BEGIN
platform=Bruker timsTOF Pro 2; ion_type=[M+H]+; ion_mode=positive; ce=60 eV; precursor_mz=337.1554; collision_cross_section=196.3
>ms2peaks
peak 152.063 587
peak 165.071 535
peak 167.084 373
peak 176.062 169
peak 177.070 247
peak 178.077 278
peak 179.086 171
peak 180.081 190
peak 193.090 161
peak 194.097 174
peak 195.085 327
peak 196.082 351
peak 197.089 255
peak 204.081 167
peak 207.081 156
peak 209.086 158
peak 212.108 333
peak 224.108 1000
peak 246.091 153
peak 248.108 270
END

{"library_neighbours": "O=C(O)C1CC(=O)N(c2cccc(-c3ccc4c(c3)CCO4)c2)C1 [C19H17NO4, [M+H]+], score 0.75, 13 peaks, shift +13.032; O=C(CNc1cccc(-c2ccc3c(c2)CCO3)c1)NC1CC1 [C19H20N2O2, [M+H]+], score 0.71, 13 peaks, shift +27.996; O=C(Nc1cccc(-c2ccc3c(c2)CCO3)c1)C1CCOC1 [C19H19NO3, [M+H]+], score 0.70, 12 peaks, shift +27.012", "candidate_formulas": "C11H22FN6O3P (+1.8 ppm), C20H20N2O3 (+2.2 ppm), C18H22F2N2S (+2.8 ppm), C15H20F4N2O2 (+6.0 ppm); 53 CHNOPSFCl formulas within 10 ppm", "formula": "C20H20N2O3", "smiles": "CC(=O)N1CC(C(=O)Nc2cccc(-c3ccc4c(c3)CCO4)c2)C1", "name": "1-acetyl-N-[3-(2,3-dihydro-1-benzofuran-5-yl)phenyl]azetidine-3-carboxamide"}
